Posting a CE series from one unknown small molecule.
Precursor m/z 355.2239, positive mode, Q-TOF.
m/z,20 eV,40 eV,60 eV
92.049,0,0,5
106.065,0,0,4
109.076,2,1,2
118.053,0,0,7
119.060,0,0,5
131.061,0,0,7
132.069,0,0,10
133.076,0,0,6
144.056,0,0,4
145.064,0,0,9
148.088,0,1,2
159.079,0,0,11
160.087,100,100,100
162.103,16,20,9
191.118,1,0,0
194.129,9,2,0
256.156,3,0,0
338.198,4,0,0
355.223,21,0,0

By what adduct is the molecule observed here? [M+H]+
Assigned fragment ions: 162.103 C9H12N3+; 160.087 C9H10N3+
Composition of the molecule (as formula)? C19H26N6O
SMILES: CCn1cc(C2OCCCC2NCc2cnc3c(c2)c(C)nn3C)cn1
